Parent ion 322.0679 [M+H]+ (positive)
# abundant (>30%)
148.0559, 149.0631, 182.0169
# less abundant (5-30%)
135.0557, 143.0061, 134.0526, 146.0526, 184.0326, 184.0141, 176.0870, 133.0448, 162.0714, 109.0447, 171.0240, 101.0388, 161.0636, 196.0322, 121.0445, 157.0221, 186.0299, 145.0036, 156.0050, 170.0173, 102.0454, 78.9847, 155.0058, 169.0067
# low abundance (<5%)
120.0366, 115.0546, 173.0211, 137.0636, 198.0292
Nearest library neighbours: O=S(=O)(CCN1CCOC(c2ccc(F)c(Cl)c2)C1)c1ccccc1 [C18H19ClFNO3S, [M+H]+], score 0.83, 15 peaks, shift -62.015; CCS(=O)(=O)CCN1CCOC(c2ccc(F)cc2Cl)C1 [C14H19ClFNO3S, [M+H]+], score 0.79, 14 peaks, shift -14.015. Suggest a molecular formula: C13H17ClFNO3S. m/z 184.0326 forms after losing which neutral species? C4H10O3S. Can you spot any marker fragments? 109.0447 = fluorobenzyl. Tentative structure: CS(=O)(=O)CCN1CCOC(c2ccc(F)c(Cl)c2)C1. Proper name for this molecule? 2-(3-chloro-4-fluorophenyl)-4-(2-methanesulfonylethyl)morpholine. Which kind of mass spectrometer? Bruker timsTOF Pro 2. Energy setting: 60 eV. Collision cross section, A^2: 173.3.
